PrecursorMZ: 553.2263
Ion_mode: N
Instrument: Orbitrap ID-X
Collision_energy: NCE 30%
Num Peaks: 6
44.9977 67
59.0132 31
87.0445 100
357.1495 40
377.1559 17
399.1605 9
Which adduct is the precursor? [M+HCOO]-. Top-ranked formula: C27H34F2O7. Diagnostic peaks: 59.0132 = acetate or sugar cross-ring ion. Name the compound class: Pregnane steroids. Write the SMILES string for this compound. CCCC(=O)OC1(C(=O)COC(C)=O)CCC2C3CC(F)C4=CC(=O)C=CC4(C)C3(F)C(O)CC21C. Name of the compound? difluprednate.
